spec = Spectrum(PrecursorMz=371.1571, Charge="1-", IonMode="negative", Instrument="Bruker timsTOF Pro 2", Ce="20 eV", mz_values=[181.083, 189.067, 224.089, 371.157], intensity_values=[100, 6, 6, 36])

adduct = [M-H]-
neutral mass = 372.1649
candidate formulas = C21H22F2N2O2 (-1.5 ppm), C14H19F3N8O (+2.6 ppm), C10H26Cl2N10O (-6.5 ppm), C11H20N10O5 (+6.9 ppm); 80 CHNOPSFCl formulas within 10 ppm
formula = C21H22F2N2O2
fragments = 224.089 C12H12F2NO-; 189.067 C10H9N2O2-; 181.083 C11H11F2-
smiles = CC(=O)Nc1ccc(CNC(=O)C2(c3cc(F)cc(F)c3)CCCC2)cc1
